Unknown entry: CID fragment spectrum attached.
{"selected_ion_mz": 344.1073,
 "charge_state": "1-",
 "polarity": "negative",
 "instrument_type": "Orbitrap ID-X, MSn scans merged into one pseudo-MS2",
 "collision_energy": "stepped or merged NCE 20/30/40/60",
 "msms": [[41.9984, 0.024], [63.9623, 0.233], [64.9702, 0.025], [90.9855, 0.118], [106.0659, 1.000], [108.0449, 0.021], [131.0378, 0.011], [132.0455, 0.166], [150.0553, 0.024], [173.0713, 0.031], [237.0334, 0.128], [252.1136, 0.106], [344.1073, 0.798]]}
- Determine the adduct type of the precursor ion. [M-H]-
- Interpreted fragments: 237.0334 C10H9N2O3S-; 132.0455 C8H6NO-; 106.0659 C7H8N-; 90.9855 C2H3O2S-; 63.9623 O2S-
- Identify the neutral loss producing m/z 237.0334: C7H9N
- Formula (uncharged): C17H19N3O3S
- Count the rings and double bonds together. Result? 10
- Predicted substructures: amide, aniline nitrogen, sulfonamide, benzene ring, pyridine
- Structure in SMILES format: Cc1ccc(CC(=O)Nc2cccc(N3CCCS3(=O)=O)c2)cn1
